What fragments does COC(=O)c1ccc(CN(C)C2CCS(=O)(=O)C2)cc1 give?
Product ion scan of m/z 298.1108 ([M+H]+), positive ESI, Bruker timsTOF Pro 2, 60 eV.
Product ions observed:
data = [(77.0394, 15), (78.0471, 12), (89.0394, 8), (90.0470, 21), (91.0549, 21), (106.0419, 4), (118.0420, 13), (121.0653, 100), (149.0602, 6)]
CCS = 170.8
